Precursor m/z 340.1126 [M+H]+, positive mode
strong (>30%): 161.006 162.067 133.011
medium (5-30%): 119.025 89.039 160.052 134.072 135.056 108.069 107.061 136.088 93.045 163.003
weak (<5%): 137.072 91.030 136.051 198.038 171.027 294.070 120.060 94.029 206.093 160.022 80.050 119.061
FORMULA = C18H17N3O2S
FRAGMENTS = 162.067 C8H8N3O+, 161.006 C9H5OS+, 160.052 C8H6N3O+, 133.011 C8H5S+, 119.025 C6H3N2O+
GROUPS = amide; benzene ring; pyridine; morpholine; thiophene
SMILES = O=C(Nc1ccc(N2CCOCC2)nc1)c1cc2ccccc2s1
INSTRUMENT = Bruker timsTOF Pro 2
COLLISION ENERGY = 60 eV
CCS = 188.0
